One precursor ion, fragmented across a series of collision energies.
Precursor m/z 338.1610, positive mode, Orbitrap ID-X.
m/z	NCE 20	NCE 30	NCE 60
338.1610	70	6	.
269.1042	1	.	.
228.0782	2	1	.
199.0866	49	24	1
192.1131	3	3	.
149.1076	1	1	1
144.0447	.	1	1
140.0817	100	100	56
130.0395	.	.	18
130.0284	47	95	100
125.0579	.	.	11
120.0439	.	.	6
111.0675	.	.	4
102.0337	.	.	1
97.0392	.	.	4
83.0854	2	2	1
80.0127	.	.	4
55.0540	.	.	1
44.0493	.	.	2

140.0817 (C6H10N3O+) is most intense at low collision energy but is overtaken by 130.0284 (C8H4NO+) at high collision energy.
Ionization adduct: [M+H]+. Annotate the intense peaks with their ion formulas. 199.0866 C12H11N2O+, 140.0817 C6H10N3O+, 130.0395 C7H4N3+, 130.0284 C8H4NO+, 125.0579 C5H7N3O+. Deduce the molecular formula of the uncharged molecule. C18H19N5O2. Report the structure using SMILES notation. CN(C)c1ccc(OC2CCN(C(=O)c3cccc(C#N)c3)C2)nn1.
